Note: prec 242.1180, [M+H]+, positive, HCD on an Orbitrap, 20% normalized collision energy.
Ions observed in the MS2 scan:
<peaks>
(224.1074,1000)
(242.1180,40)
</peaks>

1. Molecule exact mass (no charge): 241.1103
2. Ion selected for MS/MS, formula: C15H16NO2+
3. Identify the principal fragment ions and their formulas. 224.1074 C15H14NO+
4. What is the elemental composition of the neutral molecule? C15H15NO2
5. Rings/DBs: 9
6. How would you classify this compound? Benzenoids > Benzene and substituted derivatives > Benzoic acids and derivatives
7. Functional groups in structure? carboxylic acid; aniline nitrogen; benzene ring
8. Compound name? mefenamic acid
9. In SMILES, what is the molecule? c1(C(=O)O)ccccc1Nc1cccc(C)c1C
